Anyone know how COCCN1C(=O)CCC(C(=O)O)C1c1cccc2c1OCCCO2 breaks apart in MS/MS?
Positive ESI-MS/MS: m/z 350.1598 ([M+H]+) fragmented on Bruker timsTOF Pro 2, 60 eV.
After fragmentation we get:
MEDIUM: 161.0241 [C9H5O3+], 147.0448 [C9H7O2+], 115.0546 [C9H7+], 175.0395 [C10H7O3+], 91.0546 [C7H7+], 141.0705 [C11H9+], 161.0604 [C10H9O2+], 143.0495 [C10H7O+], 117.0703 [C9H9+], 189.0916 [C12H13O2+], 145.0650 [C10H9O+]. TALL: 187.0456, 103.0545 [C8H7+], 215.0716 [C13H11O3+], 131.0499 [C9H7O+], 159.0451 [C10H7O2+].
